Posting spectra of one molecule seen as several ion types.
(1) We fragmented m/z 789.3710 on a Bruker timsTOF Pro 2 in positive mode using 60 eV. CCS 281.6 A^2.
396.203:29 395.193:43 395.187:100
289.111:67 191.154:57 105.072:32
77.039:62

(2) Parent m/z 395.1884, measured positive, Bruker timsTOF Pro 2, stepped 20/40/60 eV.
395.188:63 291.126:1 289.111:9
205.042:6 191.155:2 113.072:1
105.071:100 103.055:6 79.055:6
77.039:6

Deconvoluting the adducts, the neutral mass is 394.1819 from 789.3710 as [2M+H]+; 394.1811 from 395.1884 as [M+H]+.
Formula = C22H23FN4O2
Fragments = from the [2M+H]+ precursor, 395.187 C22H24FN4O2+, 191.154 C12H19N2+, 77.039 C6H5+
Name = 1-(4-fluorophenyl)-3-{4-[(2-methylphenyl)methyl]piperazine-1-carbonyl}-1H-pyrazol-4-ol
Smiles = Cc1ccccc1CN1CCN(C(=O)c2nn(-c3ccc(F)cc3)cc2O)CC1
